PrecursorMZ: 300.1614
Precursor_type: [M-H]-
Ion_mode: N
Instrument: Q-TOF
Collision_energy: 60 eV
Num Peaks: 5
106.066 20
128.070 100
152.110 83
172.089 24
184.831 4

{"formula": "C18H23NO3", "smiles": "O=C(O)C1CCN(C(=O)CC2CCc3ccccc3C2)CC1", "name": "1-[2-(1,2,3,4-tetrahydronaphthalen-2-yl)acetyl]piperidine-4-carboxylic acid"}
